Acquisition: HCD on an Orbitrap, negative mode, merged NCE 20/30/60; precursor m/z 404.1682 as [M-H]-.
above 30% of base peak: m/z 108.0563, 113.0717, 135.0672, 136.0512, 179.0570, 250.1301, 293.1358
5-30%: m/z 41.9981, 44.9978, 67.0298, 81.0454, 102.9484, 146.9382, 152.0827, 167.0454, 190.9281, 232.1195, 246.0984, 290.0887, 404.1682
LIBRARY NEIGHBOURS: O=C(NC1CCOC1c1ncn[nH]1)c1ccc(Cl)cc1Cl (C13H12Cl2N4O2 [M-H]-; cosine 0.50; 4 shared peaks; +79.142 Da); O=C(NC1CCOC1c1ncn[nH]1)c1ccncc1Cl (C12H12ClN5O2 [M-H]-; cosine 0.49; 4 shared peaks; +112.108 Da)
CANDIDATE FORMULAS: C22H25F2NO4 (+0.8 ppm), C17H23N7O5 (-1.5 ppm), C16H31Cl2F2N3O2 (-1.6 ppm), C10H28FN9O3S2 (+3.5 ppm); 55 CHNOPSFCl formulas within 5 ppm
FORMULA: C17H23N7O5
FRAGMENTS: 293.1358 C12H17N6O3-, 250.1301 C11H16N5O2-, 179.0570 C7H7N4O2-, 136.0512 C6H6N3O-, 135.0672 C6H7N4-, 113.0717 C5H9N2O-, 108.0563 C5H6N3-, 41.9981 CNO-
DIAGNOSTIC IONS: 41.9981 = cyanate
CLASS: Carboxylic acids and derivatives / Amino acids, peptides, and analogues
SMILES: CN1C(=O)CC(C(=O)NC(Cc2cnc[nH]2)C(=O)N2CCCC2C(N)=O)NC1=O
NAME: Taltirelin
